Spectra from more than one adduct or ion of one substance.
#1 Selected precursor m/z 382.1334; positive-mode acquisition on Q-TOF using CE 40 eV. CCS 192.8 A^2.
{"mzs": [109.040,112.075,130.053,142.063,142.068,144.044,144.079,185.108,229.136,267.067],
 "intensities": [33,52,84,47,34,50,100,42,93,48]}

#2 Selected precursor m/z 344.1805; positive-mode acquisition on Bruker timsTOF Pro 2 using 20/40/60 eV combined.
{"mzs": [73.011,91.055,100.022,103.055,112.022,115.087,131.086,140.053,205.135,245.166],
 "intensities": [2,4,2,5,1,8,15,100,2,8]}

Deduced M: 343.1702 from 382.1334 as [M+K]+; 343.1732 from 344.1805 as [M+H]+.
Formula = C19H25N3OS
Fragments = from the [M+K]+ precursor, 185.108 C12H13N2+, 144.079 C10H10N+, 144.044 C9H6NO+, 130.053 C8H6N2+, 112.075 C6H10NO+
Smiles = Cc1csc(C(C)(C)NCC(=O)NC2(c3ccccc3)CCC2)n1
Name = 2-{[2-(4-methyl-1,3-thiazol-2-yl)propan-2-yl]amino}-N-(1-phenylcyclobutyl)acetamide
